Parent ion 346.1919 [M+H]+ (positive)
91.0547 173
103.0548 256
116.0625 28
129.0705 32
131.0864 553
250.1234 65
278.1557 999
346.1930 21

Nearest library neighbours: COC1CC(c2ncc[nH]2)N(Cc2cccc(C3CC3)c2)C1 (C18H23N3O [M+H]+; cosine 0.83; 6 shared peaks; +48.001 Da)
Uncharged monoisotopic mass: 345.1841
Which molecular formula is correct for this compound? C22H23N3O
Ion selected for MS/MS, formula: C22H24N3O+
Major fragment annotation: 278.1557 C19H20NO+, 250.1234 C17H16NO+, 131.0864 C10H11+, 129.0705 C10H9+, 103.0548 C8H7+, 91.0547 C7H7+
Degrees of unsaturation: 13
Substructure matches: amide; benzene ring; pyrazole
Any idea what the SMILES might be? O=C(NCc1ccc(Cn2cccn2)cc1)C1(c2ccccc2)CCC1
Substance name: 1-phenyl-N-({4-[(1H-pyrazol-1-yl)methyl]phenyl}methyl)cyclobutane-1-carboxamide
Instrument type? Bruker timsTOF Pro 2
Which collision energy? stepped 20/40/60 eV
CCS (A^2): 180.7
